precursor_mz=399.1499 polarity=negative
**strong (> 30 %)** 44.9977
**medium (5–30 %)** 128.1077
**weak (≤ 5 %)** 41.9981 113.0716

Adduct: [M+HCOO]-
From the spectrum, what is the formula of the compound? C18H24ClFN2O2
What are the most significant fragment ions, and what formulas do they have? 128.1077 C7H14NO-, 113.0716 C5H9N2O-
Fingerprint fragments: 41.9981 = cyanate
Resolved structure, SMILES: CN(CC1(O)CCCC1)C(=O)NC1CC(c2ccc(F)c(Cl)c2)C1
MS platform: Orbitrap ID-X
Collision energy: NCE 60%
